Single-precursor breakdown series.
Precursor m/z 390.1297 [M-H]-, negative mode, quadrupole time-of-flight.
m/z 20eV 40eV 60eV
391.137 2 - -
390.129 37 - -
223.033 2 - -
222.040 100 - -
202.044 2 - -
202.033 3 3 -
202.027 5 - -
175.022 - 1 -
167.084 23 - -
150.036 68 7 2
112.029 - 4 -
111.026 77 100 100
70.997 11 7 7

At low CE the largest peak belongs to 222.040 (C11H9FNOS-); by high CE, 111.026 (C6H4FO-) is largest.
Question: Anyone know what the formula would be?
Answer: C19H22FN3O3S
Question: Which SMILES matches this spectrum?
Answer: Cc1nc(COc2ccc(F)cc2)sc1C(=O)NC1CCN(C(C)C)C1=O
